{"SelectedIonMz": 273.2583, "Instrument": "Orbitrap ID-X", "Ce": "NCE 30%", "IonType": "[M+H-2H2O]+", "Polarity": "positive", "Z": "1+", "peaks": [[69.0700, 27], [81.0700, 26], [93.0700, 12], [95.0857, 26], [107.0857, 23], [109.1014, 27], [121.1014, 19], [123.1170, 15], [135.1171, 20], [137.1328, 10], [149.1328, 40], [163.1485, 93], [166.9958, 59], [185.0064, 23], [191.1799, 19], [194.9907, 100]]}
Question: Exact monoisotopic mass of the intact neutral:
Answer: 308.2715
Question: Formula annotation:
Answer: C20H36O2
Question: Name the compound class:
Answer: Lipids and lipid-like molecules > Prenol lipids > Diterpenoids
Question: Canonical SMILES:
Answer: C(CC(C)(O)C=C)C1C(C)(O)CCC2C(C)(C)CCCC21C
Question: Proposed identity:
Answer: Sclareol
Question: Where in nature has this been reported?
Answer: Salvia sclarea, Cistus creticus and others
